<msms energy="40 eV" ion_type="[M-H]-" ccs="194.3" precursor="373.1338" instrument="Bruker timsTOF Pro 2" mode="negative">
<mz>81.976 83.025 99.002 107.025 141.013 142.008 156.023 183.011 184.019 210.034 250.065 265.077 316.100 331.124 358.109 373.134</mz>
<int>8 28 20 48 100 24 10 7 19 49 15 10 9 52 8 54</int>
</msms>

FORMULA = C18H22N4O3S
SMILES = COc1ccccc1N1CCC(NC(=O)c2csc(NC(C)=O)n2)CC1
